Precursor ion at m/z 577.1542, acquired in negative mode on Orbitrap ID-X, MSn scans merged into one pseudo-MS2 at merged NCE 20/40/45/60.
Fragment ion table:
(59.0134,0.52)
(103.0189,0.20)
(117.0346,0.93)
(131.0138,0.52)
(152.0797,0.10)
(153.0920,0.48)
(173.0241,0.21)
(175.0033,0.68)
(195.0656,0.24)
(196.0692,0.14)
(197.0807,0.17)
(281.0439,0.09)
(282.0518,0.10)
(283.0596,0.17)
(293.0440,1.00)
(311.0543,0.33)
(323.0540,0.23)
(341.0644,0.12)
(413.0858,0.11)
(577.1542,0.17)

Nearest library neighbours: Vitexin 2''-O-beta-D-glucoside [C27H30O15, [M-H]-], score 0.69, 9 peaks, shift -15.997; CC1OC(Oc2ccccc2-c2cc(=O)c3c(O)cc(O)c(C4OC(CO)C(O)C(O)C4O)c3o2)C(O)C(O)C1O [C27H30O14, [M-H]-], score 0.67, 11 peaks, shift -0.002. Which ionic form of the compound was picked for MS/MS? [M-H]-. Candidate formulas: C14H32Cl2F3N10O5P (-1.6 ppm), C24H33ClFN2O9P (+3.2 ppm), C22H35N4O8PS2 (-3.3 ppm), C27H30O14 (-3.6 ppm); 402 CHNOPSFCl formulas within 5 ppm. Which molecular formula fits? C27H30O14. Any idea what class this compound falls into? Flavonoids / Flavonoid glycosides. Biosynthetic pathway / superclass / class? Shikimates and Phenylpropanoids > Flavonoids. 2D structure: CC1OC(OC2C(c3c(O)cc4oc(-c5ccc(O)cc5)cc(=O)c4c3O)OC(CO)C(O)C2O)C(O)C(O)C1O. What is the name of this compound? isovitexin 2''-O-rhamnoside.
